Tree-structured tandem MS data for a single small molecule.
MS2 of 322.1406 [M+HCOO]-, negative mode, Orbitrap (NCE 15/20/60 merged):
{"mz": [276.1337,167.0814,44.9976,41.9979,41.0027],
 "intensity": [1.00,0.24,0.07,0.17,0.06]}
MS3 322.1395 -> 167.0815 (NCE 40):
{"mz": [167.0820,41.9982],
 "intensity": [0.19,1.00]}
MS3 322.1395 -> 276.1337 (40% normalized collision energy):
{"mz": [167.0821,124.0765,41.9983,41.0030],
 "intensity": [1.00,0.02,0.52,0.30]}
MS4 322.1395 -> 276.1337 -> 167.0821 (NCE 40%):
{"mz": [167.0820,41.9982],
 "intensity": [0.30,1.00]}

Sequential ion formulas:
C15H20N3O5- -(C7H9NO3)-> C8H11N2O2-
C15H20N3O5- -(CH2O2)-> C14H18N3O3- -(C6H7NO)-> C8H11N2O2-
1. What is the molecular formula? C14H19N3O3
2. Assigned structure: NC(=O)C1(NC(=O)c2cc(C3CC3)no2)CCCCC1
